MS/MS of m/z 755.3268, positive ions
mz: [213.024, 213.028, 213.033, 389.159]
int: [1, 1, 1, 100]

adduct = [2M+Na]+
formula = C20H22N4O3
fragments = 389.159 C20H22N4NaO3+
rdbe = 12
groups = aniline nitrogen; urea; benzene ring; piperazine; furan
smiles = Cc1ccccc1N1CCN(C(=O)Nc2cc(-c3ccoc3C)on2)CC1
instrument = Bruker timsTOF Pro 2
collision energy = 20 eV
ccs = 289.3
